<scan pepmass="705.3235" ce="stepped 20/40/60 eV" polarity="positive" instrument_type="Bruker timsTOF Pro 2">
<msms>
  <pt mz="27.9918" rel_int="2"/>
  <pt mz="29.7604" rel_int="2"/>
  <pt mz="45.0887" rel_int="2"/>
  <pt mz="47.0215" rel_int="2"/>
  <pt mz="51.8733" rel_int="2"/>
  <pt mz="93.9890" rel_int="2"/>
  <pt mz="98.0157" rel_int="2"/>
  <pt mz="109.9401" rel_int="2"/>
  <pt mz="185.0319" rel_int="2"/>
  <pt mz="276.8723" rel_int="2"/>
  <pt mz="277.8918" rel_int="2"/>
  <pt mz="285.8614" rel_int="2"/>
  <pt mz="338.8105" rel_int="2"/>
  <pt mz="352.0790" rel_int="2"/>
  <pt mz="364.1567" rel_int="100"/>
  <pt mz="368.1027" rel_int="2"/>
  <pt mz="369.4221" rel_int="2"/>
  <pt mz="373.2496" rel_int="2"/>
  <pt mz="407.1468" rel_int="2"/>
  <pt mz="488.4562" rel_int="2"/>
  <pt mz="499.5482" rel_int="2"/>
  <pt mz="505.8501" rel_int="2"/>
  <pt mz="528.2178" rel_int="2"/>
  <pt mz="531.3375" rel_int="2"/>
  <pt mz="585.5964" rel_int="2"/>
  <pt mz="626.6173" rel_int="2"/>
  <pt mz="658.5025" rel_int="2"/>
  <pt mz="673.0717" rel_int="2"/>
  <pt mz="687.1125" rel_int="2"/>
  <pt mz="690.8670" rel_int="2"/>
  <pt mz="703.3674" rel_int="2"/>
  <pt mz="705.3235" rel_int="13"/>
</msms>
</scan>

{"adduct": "[2M+Na]+", "formula": "C17H25ClFN3O", "precursor_ion": "C34H50Cl2F2N6NaO2+", "rdbe": "6", "smiles": "Clc1cccc(F)c1CCNC(=O)N1CCC(CN(C)CC)C1"}
